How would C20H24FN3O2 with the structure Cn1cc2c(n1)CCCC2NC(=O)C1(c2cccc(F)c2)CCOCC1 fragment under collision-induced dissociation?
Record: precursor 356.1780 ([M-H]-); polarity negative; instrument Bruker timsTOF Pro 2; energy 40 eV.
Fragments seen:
STRONG (30-100%) | 177.0723 [C11H10FO-]	179.0878 [C11H12FO-]
MEDIUM (5-30%) | 149.0795	159.0590
Ion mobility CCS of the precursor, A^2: 184.6
